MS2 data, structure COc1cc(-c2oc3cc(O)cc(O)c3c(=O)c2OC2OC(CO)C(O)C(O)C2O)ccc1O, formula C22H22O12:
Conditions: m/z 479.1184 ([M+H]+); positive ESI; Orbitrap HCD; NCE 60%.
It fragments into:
m/z 57.033(69) C3H5O+, 61.028(111) C2H5O2+, 69.033(218) C4H5O+, 81.033(104) C5H5O+, 85.028(420) C4H5O2+, 97.028(169) C5H5O2+, 121.028(66) C7H5O2+, 153.018(509) C7H5O4+, 228.042(86), 229.050(233), 245.044(73), 246.052(148), 257.044(231) C14H9O5+, 273.039(139) C14H9O6+, 274.047(379) C14H10O6+, 285.039(325) C15H9O6+, 302.042(1000) C15H10O7+, 317.066(769) C16H13O7+
